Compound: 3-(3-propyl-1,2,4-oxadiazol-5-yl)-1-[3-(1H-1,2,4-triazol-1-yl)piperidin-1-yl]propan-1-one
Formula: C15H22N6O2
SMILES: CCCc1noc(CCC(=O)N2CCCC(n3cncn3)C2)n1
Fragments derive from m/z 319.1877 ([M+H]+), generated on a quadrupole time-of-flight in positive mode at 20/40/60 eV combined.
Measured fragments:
ProductMz intensity       Ion
-----------------------------
 319.1887       100 C15H23N6O2+
 250.1554        26 C13H20N3O2+
 235.1199         4
 167.0823        46 C8H11N2O2+
 139.0874        23 C7H11N2O+
 138.0919         4  C8H12NO+
 125.0353        15 C5H5N2O2+
 111.0558         3  C5H7N2O+
  97.0770         3   C5H9N2+
  86.0607         4   C4H8NO+
  85.0775        30   C4H9N2+
  84.0816        51   C5H10N+
